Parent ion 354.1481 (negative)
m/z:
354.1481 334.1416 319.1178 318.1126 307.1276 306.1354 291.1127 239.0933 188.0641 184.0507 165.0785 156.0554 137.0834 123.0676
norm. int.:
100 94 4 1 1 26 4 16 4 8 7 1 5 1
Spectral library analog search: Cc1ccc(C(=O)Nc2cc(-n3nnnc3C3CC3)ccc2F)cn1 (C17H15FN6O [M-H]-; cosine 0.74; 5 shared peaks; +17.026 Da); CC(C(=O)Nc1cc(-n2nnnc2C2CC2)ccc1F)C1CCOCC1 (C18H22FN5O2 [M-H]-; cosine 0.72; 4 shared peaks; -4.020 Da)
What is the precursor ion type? [M-H]-
Formula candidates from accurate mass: C17H18FN7O (-0.9 ppm), C15H27ClFNO5 (-2.3 ppm), C16H31ClFNS2 (-4.7 ppm), C13H24ClF2N5O2 (-9.2 ppm); 57 CHNOPSFCl formulas within 10 ppm
Formula: C17H18FN7O
Main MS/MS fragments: 334.1416 C17H16N7O-, 319.1178 C16H13N7O-, 291.1127 C16H13N5O-, 239.0933 C13H11N4O-, 188.0641 C10H7FN3-, 184.0507 C10H6N3O-, 165.0785 C7H9N4O-, 137.0834 C6H9N4-
Can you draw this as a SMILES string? Cc1nnc2n1CC(C(=O)Nc1c[nH]nc1-c1ccccc1F)N(C)C2
Instrument: Bruker timsTOF Pro 2
Collision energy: 20 eV
Collision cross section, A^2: 196.7
